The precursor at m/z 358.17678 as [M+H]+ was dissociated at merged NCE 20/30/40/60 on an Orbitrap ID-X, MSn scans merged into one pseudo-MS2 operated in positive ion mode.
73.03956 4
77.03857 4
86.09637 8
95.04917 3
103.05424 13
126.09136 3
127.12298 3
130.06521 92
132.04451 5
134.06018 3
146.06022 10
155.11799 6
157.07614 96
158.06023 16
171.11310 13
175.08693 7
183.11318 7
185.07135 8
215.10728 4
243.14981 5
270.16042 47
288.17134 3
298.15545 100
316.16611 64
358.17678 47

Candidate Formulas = C12H29ClN5O3P (-0.4 ppm), C19H23N3O4 (+1.8 ppm), C17H25F2N3OS (+2.4 ppm), C13H25F2N3O6 (-4.6 ppm), C10H28N7O3PS (-4.7 ppm); 26 CHNOPSFCl formulas within 5 ppm
Formula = C19H23N3O4
Precursor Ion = C19H24N3O4+
Neutral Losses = C2H2O (ketene) to 316.16611
Class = Organoheterocyclic compounds > Indoles and derivatives > Pyrroloindoles
Groups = amide, lactam, alcohol, benzene ring, piperazine, pyrrolidine
Name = Protubonine A
Smiles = C1(=O)C(CC(C)C)NC(=O)C2CC3(O)c4ccccc4N(C(C)=O)C3N12
